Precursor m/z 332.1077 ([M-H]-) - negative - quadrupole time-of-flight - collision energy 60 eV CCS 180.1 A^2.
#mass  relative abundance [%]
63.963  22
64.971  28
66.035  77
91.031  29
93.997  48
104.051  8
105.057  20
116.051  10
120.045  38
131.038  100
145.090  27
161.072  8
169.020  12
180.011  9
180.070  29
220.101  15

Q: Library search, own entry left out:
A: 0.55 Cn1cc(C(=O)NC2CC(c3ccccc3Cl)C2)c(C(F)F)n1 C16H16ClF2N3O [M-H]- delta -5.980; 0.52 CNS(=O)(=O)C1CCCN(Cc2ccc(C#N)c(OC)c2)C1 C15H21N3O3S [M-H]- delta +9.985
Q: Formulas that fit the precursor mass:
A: C16H19N3O3S (+0.8 ppm), C10H21F2N3O5S (-6.1 ppm), C14H18F3N3OS (+8.1 ppm); 64 CHNOPSFCl formulas within 10 ppm
Q: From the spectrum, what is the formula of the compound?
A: C16H19N3O3S
Q: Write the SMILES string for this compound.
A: CNS(=O)(=O)c1ccc(C)c(NC(=O)c2cccn2C2CC2)c1
